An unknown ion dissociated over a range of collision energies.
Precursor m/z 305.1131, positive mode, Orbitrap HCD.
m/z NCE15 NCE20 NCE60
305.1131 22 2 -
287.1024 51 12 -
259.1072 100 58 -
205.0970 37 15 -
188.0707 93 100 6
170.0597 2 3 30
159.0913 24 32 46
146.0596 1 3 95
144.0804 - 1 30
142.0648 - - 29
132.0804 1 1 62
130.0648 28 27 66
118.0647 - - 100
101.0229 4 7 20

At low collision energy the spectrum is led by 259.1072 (C14H15N2O3+); at high energy, 118.0647 (C8H8N+) takes over.
- PRECURSOR_TYPE: [M+H]+
- Interpreted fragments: 287.1024 C15H15N2O4+; 259.1072 C14H15N2O3+; 205.0970 C11H13N2O2+; 188.0707 C11H10NO2+; 170.0597 C11H8NO+; 159.0913 C10H11N2+; 144.0804 C10H10N+; 142.0648 C10H8N+
- Give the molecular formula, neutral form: C15H16N2O5
- So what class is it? Carboxylic acids and derivatives / Amino acids, peptides, and analogues
- How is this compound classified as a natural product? Amino acids and Peptides > Small peptides > Dipeptides
- 2D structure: O=C(O)CCC(=O)NC(Cc1c[nH]c2ccccc12)C(=O)O
- Record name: N-(3-carboxypropanoyl)tryptophan
- Has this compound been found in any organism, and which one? Glycine max
